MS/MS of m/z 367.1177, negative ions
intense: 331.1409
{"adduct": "[M+Cl]-", "formula": "C17H16N8", "fragments": "331.1409 C17H15N8-", "neutral_losses": "ClH (hydrogen chloride) to 331.1409", "class": "Benzimidazoles", "smiles": "[nH]1nc(Nc2ccnc(Nc3ccc4nc[nH]c4c3)n2)cc1C1CC1", "name": "2-N-(1H-benzimidazol-5-yl)-4-N-(3-cyclopropyl-1H-pyrazol-5-yl)pyrimidine-2,4-diamine", "instrument": "Orbitrap ID-X", "collision_energy": "NCE 15"}
